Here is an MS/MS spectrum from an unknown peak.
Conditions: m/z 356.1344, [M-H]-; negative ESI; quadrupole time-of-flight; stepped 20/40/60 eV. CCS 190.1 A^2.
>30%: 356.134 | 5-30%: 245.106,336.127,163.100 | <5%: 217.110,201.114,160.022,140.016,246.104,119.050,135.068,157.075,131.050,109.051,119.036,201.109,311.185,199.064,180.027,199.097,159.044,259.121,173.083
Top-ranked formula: C15H18F3N5O2
Can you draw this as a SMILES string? O=C(Nc1cncnc1N1CCCC1)C1CC(=O)N(CC(F)(F)F)C1
